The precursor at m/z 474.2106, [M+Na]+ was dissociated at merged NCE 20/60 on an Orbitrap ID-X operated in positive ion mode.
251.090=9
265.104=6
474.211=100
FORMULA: C24H29N5O4
PRECURSOR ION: C24H29N5NaO4+
SMILES: COc1ccc(CCNC(=O)Cn2c(-n3nc(C)cc3C)nc3c(c2=O)CCC3)cc1OC
